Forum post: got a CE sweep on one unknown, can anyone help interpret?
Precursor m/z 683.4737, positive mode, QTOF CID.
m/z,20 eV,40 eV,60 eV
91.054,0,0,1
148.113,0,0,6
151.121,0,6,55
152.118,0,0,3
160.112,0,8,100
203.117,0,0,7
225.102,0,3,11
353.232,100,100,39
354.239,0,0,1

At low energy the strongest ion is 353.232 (C19H30N4NaO+), but at high energy 160.112 (C11H14N+) outgrows it.
Question: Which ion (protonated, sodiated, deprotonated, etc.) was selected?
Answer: [2M+Na]+
Question: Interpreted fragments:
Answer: 353.232 C19H30N4NaO+, 225.102 C14H13N2O+, 160.112 C11H14N+, 151.121 C7H16N2Na+
Question: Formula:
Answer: C19H30N4O
Question: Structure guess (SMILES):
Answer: c1ccc(CNC(=O)N2CCCC(N(C)C)C2)c(N2CCCC2)c1
Question: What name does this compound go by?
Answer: 3-(dimethylamino)-N-{[2-(pyrrolidin-1-yl)phenyl]methyl}piperidine-1-carboxamide
